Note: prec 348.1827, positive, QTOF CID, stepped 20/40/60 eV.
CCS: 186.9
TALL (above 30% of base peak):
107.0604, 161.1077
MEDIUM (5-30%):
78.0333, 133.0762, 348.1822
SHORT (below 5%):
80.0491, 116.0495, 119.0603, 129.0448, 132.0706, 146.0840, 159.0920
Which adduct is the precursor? [M+H]+. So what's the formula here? C20H21N5O. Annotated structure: C1CN(c2ccccn2)CCC1N(C)C(=O)c1cnc2ccccc2n1.
